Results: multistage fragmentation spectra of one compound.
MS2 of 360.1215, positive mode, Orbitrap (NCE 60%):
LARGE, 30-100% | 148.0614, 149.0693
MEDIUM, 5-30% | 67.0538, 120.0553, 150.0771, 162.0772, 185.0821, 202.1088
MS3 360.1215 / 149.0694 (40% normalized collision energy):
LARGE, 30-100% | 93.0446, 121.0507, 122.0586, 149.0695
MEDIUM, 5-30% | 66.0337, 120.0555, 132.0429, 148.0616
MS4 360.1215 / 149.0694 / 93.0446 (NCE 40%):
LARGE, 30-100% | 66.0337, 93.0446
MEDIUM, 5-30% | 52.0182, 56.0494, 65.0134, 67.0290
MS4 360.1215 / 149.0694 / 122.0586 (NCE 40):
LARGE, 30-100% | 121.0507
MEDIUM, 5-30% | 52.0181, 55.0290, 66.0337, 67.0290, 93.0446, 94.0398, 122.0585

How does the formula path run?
C17H19ClN5O2+, minus C11H12ClO2 gives C6H7N5+, minus CHN gives C5H6N4+
Adduct	[M+H]+
Formula	C17H18ClN5O2
Smiles	Nc1ncnc2c1c(COc1cccc(Cl)c1)nn2C1CCOCC1
